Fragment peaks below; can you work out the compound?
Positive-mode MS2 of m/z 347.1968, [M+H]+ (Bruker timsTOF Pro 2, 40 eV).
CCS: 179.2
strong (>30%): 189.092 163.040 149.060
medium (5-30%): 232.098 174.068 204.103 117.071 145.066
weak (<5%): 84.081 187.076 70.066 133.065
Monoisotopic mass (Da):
346.1893
Main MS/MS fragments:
232.098 C13H14NO3+, 189.092 C12H13O2+, 149.060 C9H9O2+
Mass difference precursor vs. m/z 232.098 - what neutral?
C6H13NO
Notable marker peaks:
70.066 = pyrrolinium (proline/pyrrolidine immonium)
Assigned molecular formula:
C19H26N2O4
Give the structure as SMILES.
COC1(CNC(=O)N2CCCC2c2cccc3c2OCCO3)CCC1
